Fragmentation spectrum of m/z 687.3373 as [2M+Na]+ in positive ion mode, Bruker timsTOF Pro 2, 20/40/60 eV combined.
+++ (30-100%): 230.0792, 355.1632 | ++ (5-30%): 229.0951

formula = C18H24N2O4
rdbe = 8
smiles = Cc1ccccc1C(=O)NCCC(=O)NC1(C(=O)O)CCCCC1
name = 1-{3-[(2-methylphenyl)formamido]propanamido}cyclohexane-1-carboxylic acid
